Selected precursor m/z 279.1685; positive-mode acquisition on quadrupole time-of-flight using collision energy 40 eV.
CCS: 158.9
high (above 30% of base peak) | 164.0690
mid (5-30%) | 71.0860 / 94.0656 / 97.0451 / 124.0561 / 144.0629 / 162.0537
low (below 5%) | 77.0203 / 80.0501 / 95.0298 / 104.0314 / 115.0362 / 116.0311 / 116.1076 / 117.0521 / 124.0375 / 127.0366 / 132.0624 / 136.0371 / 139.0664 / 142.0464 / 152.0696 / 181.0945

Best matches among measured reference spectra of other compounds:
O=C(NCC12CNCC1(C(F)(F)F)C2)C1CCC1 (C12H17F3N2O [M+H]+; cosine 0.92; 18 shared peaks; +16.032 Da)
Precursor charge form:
[M+H]+
Exact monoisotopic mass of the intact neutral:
278.1606
Which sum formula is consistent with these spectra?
C13H21F3N2O
Putative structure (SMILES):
CCC(C)(C)C(=O)NCC12CNCC1(C(F)(F)F)C2
